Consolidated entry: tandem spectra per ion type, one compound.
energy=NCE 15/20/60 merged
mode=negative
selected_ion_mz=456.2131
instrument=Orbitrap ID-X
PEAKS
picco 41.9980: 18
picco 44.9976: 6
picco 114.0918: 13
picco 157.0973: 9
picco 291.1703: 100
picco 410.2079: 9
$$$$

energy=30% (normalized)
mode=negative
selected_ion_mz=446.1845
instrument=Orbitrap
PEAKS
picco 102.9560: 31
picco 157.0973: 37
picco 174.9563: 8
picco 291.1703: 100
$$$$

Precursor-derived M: 411.2149 from 456.2131 as [M+HCOO]-, 411.2151 from 446.1845 as [M+Cl]-.
Formula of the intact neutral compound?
C23H29N3O4
Interpreted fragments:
from the [M+Cl]- precursor, 291.1703 C16H23N2O3-
Give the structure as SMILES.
COc1ccc(CCNC(=O)NC2CCCC(OC(=O)Nc3ccccc3)C2)cc1
